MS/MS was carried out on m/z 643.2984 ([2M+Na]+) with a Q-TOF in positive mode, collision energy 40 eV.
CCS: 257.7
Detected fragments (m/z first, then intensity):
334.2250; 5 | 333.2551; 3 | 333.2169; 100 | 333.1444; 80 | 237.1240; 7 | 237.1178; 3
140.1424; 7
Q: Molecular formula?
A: C16H18N6O
Q: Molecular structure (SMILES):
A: CC(C)(C)n1cc(C(=O)Nc2cccc(-c3nnc[nH]3)c2)cn1
Q: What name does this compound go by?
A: 1-tert-butyl-N-[3-(4H-1,2,4-triazol-3-yl)phenyl]-1H-pyrazole-4-carboxamide
